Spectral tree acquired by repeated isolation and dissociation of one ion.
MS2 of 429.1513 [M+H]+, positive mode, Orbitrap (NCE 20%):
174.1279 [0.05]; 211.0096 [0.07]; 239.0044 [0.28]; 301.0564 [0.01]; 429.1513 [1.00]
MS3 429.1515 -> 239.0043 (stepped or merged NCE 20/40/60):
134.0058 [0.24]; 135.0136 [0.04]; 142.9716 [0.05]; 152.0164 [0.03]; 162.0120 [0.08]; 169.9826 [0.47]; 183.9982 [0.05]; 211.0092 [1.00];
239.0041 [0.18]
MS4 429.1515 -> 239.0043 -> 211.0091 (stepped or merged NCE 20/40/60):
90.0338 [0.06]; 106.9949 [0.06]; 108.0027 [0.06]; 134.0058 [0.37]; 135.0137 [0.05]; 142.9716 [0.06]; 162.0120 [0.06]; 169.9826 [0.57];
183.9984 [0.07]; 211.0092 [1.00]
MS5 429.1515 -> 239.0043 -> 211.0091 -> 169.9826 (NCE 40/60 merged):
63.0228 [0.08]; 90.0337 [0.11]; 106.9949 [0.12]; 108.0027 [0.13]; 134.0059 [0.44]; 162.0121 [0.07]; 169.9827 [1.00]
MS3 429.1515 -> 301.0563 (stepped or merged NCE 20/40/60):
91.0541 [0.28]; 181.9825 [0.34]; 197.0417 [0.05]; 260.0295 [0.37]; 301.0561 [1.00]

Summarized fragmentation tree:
C22H26ClN4OS+ -(C12H18N2)-> C10H8ClN2OS+ -(CO)-> C9H8ClN2S+ -(C2H3N)-> C7H5ClNS+
1. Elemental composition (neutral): C22H25ClN4OS
2. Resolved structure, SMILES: CN(CC(=O)NC1CCN(Cc2ccccc2)CC1)c1nc2c(Cl)cccc2s1
